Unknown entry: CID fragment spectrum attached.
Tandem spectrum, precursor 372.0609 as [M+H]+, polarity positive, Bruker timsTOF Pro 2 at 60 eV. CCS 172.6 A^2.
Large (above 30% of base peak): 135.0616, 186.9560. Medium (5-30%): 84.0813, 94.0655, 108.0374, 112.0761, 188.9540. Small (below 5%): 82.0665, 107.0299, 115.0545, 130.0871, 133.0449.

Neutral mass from [M+H]+: 372.0609 - 1.0073 = 371.0536 Da.
Allowing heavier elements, C16H19BrFNO3 fits at +1.1 ppm (RDBE 7).
Interpretation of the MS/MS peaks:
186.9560 C7H5BrF+, loss of C9H15NO3
135.0616 C9H8F+, loss of C7H12BrNO3
130.0871 C6H12NO2+, loss of C10H8BrFO
112.0761 C6H10NO+, loss of C10H10BrFO2
108.0374 C7H5F+, loss of C9H15BrNO3
107.0299 C7H4F+, loss of C9H16BrNO3
94.0655 C6H8N+, loss of C10H12BrFO3
84.0813 C5H10N+, loss of C11H10BrFO3; tetrahydropyridinium (piperidine type)
Top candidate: 1-[3-(3-bromo-4-fluorophenyl)-2-methylpropanoyl]piperidine-4-carboxylic acid, C16H19BrFNO3, SMILES CC(Cc1ccc(F)c(Br)c1)C(=O)N1CCC(C(=O)O)CC1
